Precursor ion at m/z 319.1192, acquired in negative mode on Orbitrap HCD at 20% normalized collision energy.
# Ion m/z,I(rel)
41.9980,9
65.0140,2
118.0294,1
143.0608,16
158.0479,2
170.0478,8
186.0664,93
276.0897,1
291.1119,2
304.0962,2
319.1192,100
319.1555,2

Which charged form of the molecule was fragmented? [M-H]-
Mass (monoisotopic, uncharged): 320.1273
What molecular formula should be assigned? C18H16N4O2
For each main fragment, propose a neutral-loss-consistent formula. 186.0664 C10H8N3O-, 170.0478 C10H6N2O-, 143.0608 C9H7N2-, 41.9980 CNO-
Canonical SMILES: COc1ccc(C=NNC(=O)c2cc(-c3ccccc3)n[nH]2)cc1
